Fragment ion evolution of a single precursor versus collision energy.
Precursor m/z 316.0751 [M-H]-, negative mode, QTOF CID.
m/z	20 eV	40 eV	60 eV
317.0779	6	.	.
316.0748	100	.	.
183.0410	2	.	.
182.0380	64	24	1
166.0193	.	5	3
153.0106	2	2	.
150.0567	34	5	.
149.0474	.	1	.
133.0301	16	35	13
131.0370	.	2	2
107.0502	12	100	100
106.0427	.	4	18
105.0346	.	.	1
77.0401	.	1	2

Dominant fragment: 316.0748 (C17H15ClNO3-) at low energy, 107.0502 (C7H7O-) at high energy.
Composition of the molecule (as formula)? C17H16ClNO3. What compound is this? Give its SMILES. O=C(Cc1ccccc1O)NCc1cc(Cl)cc2c1OCC2.
